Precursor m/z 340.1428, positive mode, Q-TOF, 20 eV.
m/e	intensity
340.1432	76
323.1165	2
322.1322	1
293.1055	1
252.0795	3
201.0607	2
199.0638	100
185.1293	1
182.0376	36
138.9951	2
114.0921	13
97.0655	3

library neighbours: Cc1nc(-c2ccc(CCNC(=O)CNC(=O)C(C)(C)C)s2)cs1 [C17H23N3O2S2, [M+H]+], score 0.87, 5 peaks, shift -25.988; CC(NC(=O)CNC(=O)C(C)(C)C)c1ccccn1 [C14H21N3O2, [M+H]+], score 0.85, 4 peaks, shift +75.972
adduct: [M+H]+
neutral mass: 339.1350
formula: C16H22ClN3O3
rdbe: 7
smiles: NC(C(=O)NCCNC(=O)c1ccc(Cl)cc1)C1CCOCC1
